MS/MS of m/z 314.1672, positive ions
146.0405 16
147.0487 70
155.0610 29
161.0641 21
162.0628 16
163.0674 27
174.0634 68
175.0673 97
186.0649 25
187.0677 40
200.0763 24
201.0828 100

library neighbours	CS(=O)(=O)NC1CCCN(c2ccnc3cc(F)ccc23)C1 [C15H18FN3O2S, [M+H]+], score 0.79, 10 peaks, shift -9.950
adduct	[M+H]+
candidate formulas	C10H27N5O2S2 (-2.2 ppm), C18H20FN3O (+2.8 ppm), C11H28N3O3PS (+3.3 ppm), C14H26ClF2NO2 (-6.7 ppm); 27 CHNOPSFCl formulas within 10 ppm
formula	C18H20FN3O
fragments	201.0828 C12H10FN2+, 200.0763 C12H9FN2+, 187.0677 C11H8FN2+, 175.0673 C10H8FN2+, 163.0674 C9H8FN2+, 147.0487 C9H6FN+, 146.0405 C9H5FN+
groups	lactam, benzene ring, pyridine, piperidine, aryl fluoride
smiles	O=C1CCCN1C1CCCN(c2ccnc3cc(F)ccc23)C1
instrument	Bruker timsTOF Pro 2
collision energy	60 eV
ccs	171.3
